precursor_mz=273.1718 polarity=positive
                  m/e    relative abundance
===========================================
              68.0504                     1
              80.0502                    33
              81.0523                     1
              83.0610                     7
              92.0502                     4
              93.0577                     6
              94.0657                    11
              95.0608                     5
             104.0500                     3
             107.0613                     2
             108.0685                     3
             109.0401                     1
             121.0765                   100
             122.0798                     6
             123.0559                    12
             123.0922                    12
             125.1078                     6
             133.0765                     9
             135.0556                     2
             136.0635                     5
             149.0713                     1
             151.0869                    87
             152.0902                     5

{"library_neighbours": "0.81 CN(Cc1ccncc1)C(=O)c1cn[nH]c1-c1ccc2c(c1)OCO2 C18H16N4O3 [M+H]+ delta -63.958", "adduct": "[M+H]+", "neutral_mass": "272.1637", "candidate_formulas": "C15H20N4O (+3.0 ppm), C9H22F2N4O3 (-5.4 ppm), C8H17FN10 (+8.7 ppm); 11 CHNOPSFCl formulas within 10 ppm", "formula": "C15H20N4O", "rdbe": "8", "smiles": "Cc1n[nH]c(C(C)C)c1C(=O)N(C)Cc1ccncc1", "instrument": "Bruker timsTOF Pro 2", "collision_energy": "40 eV", "ccs": "172.0"}
